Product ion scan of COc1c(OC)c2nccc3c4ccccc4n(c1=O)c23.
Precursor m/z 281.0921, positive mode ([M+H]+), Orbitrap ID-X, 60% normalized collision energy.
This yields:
265.0605; 47 C15H9N2O3+
263.0447; 19
251.0446; 34 C14H7N2O3+
249.0656; 13 C15H9N2O2+
237.0655; 78 C14H9N2O2+
220.0631; 17 C14H8N2O+
213.0656; 70
195.0550; 7
192.0678; 91 C13H8N2+
185.0707; 100
182.0838; 6
167.0601; 40
